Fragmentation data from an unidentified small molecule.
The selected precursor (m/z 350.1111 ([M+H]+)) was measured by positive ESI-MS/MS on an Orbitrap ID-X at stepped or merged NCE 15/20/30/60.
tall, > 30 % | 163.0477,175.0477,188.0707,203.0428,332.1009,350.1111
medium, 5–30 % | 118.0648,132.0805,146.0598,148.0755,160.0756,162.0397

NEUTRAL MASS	349.1038
PRECURSOR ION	C17H15F3N3O2+
FRAGMENTS	203.0428 C8H6F3N2O+, 188.0707 C11H10NO2+, 175.0477 C7H6F3N2+
FORMULA	C17H14F3N3O2
RDBE	11
SMILES	Cn1ccc2c(OCC(=O)Nc3ccc(C(F)(F)F)cn3)cccc21
NAME	EiM08-38356
